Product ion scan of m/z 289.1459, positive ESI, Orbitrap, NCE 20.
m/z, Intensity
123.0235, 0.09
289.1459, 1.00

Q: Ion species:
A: [M+H]+
Q: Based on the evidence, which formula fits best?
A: C15H17FN4O
Q: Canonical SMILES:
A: Cn1ccnc1N1CCN(C(=O)c2ccc(F)cc2)CC1
